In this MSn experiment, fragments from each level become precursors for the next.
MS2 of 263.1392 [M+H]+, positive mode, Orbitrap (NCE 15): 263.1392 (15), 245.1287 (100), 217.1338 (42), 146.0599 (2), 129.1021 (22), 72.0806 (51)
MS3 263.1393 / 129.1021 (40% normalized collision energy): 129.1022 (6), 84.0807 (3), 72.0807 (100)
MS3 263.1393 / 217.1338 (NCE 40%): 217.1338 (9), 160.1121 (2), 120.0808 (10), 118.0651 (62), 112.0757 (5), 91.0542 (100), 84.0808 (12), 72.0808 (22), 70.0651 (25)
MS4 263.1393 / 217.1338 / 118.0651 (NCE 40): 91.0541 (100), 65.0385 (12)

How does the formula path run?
C14H19N2O3+, minus C8H6O2 gives C6H13N2O+
C14H19N2O3+, minus CH2O2 gives C13H17N2O+, minus C5H9NO gives C8H8N+
- Based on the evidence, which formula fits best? C14H18N2O3
- Structure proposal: O=C(NCC(=O)N1CCCC1)C(O)c1ccccc1
